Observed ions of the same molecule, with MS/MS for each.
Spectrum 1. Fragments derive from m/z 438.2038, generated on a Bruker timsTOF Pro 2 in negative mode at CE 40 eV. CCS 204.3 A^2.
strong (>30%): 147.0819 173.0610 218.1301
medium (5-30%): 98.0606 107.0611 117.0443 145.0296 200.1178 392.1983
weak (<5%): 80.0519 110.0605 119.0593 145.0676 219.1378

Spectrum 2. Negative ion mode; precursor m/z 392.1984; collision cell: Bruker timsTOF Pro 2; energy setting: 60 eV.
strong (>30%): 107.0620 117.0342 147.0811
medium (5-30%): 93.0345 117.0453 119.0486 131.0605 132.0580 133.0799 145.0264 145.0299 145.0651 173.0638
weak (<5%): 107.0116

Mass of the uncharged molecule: 393.2056 from 438.2038 as [M+HCOO]-; 393.2057 from 392.1984 as [M-H]-.
{"formula": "C23H27N3O3", "fragments": "from the [M-H]- precursor, 173.0638 C11H9O2-; 133.0799 C8H9N2-; 107.0620 C6H7N2-; 93.0345 C6H5O-", "smiles": "NC(=O)C1CCN(c2ccccc2NC(=O)CC2CCOc3ccccc32)CC1", "name": "1-{2-[2-(3,4-dihydro-2H-1-benzopyran-4-yl)acetamido]phenyl}piperidine-4-carboxamide"}
